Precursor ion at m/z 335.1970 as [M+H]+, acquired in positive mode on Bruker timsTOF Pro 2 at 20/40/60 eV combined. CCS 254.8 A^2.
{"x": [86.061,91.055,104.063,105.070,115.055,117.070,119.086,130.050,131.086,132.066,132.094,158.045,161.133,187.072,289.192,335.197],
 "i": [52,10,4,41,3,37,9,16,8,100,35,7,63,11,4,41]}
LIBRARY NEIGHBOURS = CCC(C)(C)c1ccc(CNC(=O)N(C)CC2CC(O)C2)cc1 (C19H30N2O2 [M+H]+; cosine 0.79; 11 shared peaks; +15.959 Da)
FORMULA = C18H26N2O4
DIAGNOSTIC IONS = 91.055 = benzyl/tropylium
RDBE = 7
SMILES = N(Cc1ccc(C(C)(C)CC)cc1)C(=O)N1CCOC(C(=O)O)C1
